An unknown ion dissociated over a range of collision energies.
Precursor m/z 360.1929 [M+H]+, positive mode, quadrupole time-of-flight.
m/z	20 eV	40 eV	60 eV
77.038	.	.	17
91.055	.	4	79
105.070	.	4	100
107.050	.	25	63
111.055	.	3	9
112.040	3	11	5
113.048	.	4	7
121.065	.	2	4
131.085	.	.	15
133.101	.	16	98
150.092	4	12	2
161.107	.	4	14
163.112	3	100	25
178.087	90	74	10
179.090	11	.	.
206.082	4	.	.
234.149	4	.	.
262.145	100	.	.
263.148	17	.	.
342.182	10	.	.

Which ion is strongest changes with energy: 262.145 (C15H20NO3+) at the low end, 105.070 (C8H9+) at the high end.
Q: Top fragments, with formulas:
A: 262.145 C15H20NO3+, 178.087 C10H12NO2+, 163.112 C11H15O+, 150.092 C9H12NO+, 133.101 C10H13+, 131.085 C10H11+, 112.040 C5H6NO2+, 107.050 C7H7O+
Q: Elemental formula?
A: C19H25N3O4
Q: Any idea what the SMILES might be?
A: Cc1cc(NC(=O)CN(C)C(=O)COc2ccc(C(C)(C)C)cc2)no1
Q: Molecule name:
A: 2-(4-tert-butylphenoxy)-N-methyl-N-{[(5-methyl-1,2-oxazol-3-yl)carbamoyl]methyl}acetamide
